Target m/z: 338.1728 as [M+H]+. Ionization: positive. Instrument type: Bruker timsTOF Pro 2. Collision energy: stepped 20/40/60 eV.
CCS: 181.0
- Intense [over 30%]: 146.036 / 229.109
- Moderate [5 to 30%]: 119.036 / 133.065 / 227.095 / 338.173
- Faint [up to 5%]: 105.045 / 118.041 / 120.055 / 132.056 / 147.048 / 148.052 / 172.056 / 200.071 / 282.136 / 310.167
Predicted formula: C17H19N7O
Inferred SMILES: O=C(c1ccc2nncn2c1)N1CCCC1Cn1cc(C2CC2)nn1
